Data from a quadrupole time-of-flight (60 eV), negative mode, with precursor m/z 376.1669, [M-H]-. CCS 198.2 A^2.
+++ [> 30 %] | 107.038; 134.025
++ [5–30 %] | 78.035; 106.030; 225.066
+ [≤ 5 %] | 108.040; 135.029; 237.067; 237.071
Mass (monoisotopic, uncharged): 377.1739. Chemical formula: C22H23N3O3. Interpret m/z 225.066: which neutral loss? C9H13NO. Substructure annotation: amide, methoxy, benzene ring, indole, pyrrolidine. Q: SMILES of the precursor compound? COc1ccc(NC(=O)C2CCCN2C(=O)c2cn(C)c3ccccc23)cc1.
